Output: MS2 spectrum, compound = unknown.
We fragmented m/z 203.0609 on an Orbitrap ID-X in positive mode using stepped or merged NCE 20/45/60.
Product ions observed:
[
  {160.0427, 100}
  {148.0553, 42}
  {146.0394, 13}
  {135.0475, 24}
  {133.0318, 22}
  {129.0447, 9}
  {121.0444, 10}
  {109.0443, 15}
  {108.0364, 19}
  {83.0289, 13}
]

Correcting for [M+H-H2O]+, the parent compound comes out at 203.0609 + 17.0033 = 220.0642 Da.
For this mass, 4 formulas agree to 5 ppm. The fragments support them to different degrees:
C14H8N2O +2.4 ppm, 4%
C11H9FN2O2 -2.8 ppm, 100%
Second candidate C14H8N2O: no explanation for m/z 160.0427. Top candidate C11H9FN2O2: C9H5FN2+.
Formula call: C11H9FN2O2 | -2.8 ppm | RDBE 8
Fragment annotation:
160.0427 C9H5FN2+, loss of C2H3O
146.0394 C9H5FN+, loss of C2H3NO
109.0443 C7H6F+, loss of C4H2N2O; fluorobenzyl
108.0364 C7H5F+, loss of C4H3N2O
Likely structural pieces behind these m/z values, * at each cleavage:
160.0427 *c1ccn(-c2ccc(F)cc2*)n1
109.0443 *c1ccc(F)cc1C
108.0364 *c1ccc(F)cc1C
Formula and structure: C11H9FN2O2; Cc1cc(F)ccc1-n1ccc(C(=O)O)n1
